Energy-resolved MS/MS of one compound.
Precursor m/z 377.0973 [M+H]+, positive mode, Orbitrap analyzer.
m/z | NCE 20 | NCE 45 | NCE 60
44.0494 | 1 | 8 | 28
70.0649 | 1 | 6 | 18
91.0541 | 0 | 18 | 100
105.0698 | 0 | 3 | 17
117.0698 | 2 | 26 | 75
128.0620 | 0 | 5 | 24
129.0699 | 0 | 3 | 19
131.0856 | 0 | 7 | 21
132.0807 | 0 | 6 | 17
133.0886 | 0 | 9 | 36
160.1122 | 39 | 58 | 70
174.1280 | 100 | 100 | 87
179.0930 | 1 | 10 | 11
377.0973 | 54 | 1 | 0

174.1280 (C12H16N+) is most intense at low collision energy but is overtaken by 91.0541 (C7H7+) at high collision energy.
Which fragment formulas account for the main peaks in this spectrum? 179.0930 C8H11N4O+, 174.1280 C12H16N+, 160.1122 C11H14N+, 133.0886 C9H11N+, 132.0807 C9H10N+, 131.0856 C10H11+, 129.0699 C10H9+, 128.0620 C10H8+
What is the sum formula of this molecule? C17H21BrN4O
Which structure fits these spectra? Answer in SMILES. CN1CC(Nc2cnn(C)c(=O)c2Br)CC(c2ccccc2)C1
